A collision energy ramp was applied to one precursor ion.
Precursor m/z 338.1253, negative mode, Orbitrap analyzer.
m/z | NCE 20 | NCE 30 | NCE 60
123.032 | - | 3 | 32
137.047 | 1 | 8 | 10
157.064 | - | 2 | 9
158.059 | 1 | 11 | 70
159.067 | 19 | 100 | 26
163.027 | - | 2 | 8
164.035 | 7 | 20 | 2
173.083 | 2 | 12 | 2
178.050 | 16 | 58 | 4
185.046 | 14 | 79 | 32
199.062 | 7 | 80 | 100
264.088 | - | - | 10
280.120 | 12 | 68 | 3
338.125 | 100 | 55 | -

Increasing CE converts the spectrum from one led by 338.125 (C17H16N5O3-) to one led by 199.062 (C10H7N4O-).
Ion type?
[M-H]-
What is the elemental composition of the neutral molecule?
C17H17N5O3
Give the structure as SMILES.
COc1cn(CC(=O)Nc2cccc(-c3ncn[nH]3)c2)c(C)cc1=O
